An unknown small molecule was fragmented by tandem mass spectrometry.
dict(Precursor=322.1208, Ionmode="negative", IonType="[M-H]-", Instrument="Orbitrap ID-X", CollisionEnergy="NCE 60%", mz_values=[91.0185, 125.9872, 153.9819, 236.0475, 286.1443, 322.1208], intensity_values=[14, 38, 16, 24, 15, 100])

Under [M-H]-, neutral M equals 322.1208 + 1.0073 = 323.1281 Da.
Even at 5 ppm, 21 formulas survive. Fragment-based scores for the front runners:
C12H23Cl2N5O +0.3 ppm, 87%
C11H23ClN5O2P +0.9 ppm, 100%
C11H17N9OS +1.2 ppm, 86%
C17H22ClNO3 -2.3 ppm, 100%
Result: C17H22ClNO3 (-2.3 ppm, RDBE 7). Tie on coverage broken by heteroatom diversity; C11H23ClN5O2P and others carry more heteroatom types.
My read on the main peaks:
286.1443 C17H20NO3-, loss of hydrogen chloride (ClH)
236.0475 C12H11ClNO2-, loss of C5H10O
153.9819 C7H3ClO2-, loss of C10H18NO
125.9872 C6H3ClO-, loss of C11H18NO2
91.0185 C6H3O-, loss of C11H18ClNO2
Everything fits O=C(c1ccc(O)c(Cl)c1)N1CCC(C2CCOCC2)CC1, a C17H22ClNO3 molecule.
